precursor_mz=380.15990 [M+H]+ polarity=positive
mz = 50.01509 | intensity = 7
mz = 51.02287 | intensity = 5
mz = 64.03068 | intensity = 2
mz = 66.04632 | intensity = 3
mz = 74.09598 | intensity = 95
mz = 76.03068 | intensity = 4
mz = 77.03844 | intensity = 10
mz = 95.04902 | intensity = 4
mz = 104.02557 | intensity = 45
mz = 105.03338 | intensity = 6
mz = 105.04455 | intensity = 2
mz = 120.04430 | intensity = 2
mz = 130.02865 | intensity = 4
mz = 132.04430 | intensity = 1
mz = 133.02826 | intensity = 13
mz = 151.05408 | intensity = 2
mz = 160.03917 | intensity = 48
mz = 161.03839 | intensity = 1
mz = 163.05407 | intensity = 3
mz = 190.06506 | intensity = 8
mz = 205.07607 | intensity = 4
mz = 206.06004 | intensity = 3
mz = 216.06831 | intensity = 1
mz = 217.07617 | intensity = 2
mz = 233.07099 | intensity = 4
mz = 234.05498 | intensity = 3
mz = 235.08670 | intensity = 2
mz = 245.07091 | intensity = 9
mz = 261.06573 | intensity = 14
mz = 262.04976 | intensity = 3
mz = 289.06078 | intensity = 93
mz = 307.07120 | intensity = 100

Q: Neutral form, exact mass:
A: 379.1532
Q: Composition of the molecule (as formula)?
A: C21H21N3O4
Q: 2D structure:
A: CCN(CC)C(=O)c1ccccc1NC(=O)CN1C(=O)c2ccccc2C1=O
Q: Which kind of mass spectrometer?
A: Orbitrap ID-X, MSn scans merged into one pseudo-MS2
Q: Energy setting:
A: NCE 15/20/40/60 merged
